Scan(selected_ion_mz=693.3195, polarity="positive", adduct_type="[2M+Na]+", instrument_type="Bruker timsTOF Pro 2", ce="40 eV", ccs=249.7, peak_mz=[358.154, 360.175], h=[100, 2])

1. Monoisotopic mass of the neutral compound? 335.1645
2. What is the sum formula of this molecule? C17H22FN3O3
3. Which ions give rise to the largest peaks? 358.154 C17H22FN3NaO3+
